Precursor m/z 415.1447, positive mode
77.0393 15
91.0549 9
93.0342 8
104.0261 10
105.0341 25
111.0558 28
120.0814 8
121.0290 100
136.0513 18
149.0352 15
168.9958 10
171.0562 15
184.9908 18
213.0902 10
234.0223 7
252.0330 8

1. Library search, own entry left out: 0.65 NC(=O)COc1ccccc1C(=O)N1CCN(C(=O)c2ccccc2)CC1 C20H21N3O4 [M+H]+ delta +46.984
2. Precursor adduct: [M+H]+
3. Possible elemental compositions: C20H22N4O4S (+3.0 ppm), C13H19FN10O3S (+6.7 ppm), C19H27ClF4OS (-8.0 ppm); 186 CHNOPSFCl formulas within 10 ppm
4. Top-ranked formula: C20H22N4O4S
5. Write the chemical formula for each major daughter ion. 136.0513 C6H6N3O+; 105.0341 C7H5O+; 77.0393 C6H5+
6. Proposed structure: n1c(NC(=O)c2cccc(S(=O)(=O)N3CC4CC5CC4C3C5O)c2)ccnc1C
7. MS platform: Bruker timsTOF Pro 2
8. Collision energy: 60 eV
9. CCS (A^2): 200.3
